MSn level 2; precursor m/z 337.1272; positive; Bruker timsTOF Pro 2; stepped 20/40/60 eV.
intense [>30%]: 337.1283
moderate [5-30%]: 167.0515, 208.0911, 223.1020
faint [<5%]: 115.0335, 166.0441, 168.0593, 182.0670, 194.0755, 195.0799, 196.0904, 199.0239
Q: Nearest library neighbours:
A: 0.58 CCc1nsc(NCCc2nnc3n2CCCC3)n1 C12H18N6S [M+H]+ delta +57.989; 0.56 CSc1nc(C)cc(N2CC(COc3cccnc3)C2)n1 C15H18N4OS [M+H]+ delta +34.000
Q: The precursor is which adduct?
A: [M+H]+
Q: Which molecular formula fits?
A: C14H20N6S2
Q: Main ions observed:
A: 223.1020 C10H15N4S+; 208.0911 C10H14N3S+; 194.0755 C9H12N3S+; 168.0593 C7H10N3S+; 167.0515 C7H9N3S+; 115.0335 C4H7N2S+
Q: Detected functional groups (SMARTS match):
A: secondary amine; piperidine
Q: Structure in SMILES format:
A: CCc1nsc(Sc2nnc(C3CCCNC3)n2C2CC2)n1
